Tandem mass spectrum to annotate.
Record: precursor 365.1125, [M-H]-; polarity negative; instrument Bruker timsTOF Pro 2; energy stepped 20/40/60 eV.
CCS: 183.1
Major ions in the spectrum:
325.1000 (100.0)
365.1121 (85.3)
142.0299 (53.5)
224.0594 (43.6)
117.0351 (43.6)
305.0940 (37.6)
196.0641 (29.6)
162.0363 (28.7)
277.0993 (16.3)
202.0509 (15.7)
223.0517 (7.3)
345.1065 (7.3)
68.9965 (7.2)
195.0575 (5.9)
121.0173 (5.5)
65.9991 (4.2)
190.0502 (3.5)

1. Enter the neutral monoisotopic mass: 366.1191
2. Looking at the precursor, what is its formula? C18H16F3N2O3-
3. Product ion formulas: 345.1065 C18H15F2N2O3-, 325.1000 C18H14FN2O3-, 305.0940 C18H13N2O3-, 202.0509 C11H8NO3-, 196.0641 C12H8N2O-, 162.0363 C9H5FNO-, 142.0299 C9H4NO-, 117.0351 C8H5O-
4. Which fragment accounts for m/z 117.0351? C8H5O-
5. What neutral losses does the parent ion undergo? FH (hydrogen fluoride) to 345.1065
6. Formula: C18H17F3N2O3
7. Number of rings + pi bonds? 10
8. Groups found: amide; lactam; benzene ring; furan; trifluoromethyl
9. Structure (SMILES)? O=C(NC(c1ccccc1)C(F)(F)F)C1CC(=O)N(Cc2ccco2)C1
10. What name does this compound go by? 1-[(furan-2-yl)methyl]-5-oxo-N-(2,2,2-trifluoro-1-phenylethyl)pyrrolidine-3-carboxamide
